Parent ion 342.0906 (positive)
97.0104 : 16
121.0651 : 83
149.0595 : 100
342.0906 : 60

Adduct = [M+H]+
Neutral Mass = 341.0834
Formula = C17H15N3O3S
Fragments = 149.0595 C9H9O2+, 121.0651 C8H9O+
Smiles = COC(=O)c1ccc(CSc2nc(=O)n3cccc(C)c3n2)cc1
Instrument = Orbitrap ID-X
Collision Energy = merged NCE 20/30/60
